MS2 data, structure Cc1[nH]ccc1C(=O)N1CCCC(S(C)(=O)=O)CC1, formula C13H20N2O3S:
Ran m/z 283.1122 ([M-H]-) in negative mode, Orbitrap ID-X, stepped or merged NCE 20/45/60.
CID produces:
intense [30-100%]: m/z 283.112 [C13H19N2O3S-] 78.985 [CH3O2S-] 63.962 [O2S-]
moderate [5-30%]: m/z 203.118 [C12H15N2O-] 80.050 [C5H6N-]
